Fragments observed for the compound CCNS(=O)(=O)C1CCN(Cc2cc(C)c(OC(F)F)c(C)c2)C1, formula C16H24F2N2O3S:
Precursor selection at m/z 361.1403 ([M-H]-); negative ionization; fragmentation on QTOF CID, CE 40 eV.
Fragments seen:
63.965:57
64.969:129
90.001:62
108.012:1000
177.070:68
